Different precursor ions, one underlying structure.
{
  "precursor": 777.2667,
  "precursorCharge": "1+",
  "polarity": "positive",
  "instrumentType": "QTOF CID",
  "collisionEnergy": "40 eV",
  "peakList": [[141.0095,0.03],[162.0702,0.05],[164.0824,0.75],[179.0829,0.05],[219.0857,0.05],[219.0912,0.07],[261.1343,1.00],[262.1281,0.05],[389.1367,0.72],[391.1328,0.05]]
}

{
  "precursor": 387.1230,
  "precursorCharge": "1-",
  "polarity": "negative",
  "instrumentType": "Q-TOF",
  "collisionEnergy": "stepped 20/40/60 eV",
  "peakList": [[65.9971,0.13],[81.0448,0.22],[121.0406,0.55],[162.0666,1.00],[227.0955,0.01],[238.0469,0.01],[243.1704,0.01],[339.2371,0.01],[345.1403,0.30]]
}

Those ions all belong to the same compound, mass 388.1297 from 777.2667 as [2M+H]+, 388.1303 from 387.1230 as [M-H]-.
Molecular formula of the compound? C19H21ClN4O3
Annotated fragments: from the [2M+H]+ precursor, 261.1343 C13H17N4O2+, 164.0824 C8H10N3O+, 141.0095 C7H6ClO+
Identify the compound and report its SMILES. CCC(CNC(=O)c1cc(Cn2cc(C)cn2)on1)Oc1ccccc1Cl
